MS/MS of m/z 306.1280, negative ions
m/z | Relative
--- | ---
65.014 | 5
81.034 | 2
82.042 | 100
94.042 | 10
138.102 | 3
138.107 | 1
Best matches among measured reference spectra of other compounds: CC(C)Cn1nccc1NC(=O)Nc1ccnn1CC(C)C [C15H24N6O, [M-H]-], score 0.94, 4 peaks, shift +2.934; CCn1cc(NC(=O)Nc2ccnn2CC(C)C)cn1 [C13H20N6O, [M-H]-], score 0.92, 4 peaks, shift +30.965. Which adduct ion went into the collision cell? [M-H]-. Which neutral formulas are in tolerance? C15H21N3O2S (-0.6 ppm), C12H19F2N3O4 (+3.0 ppm), C11H21N3O7 (-8.7 ppm); 31 CHNOPSFCl formulas within 10 ppm. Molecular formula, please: C15H21N3O2S. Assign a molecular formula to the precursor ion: C15H20N3O2S-. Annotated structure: CC(C)Cn1nccc1NS(=O)(=O)CCc1ccccc1. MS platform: Bruker timsTOF Pro 2. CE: 60 eV. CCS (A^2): 175.3.
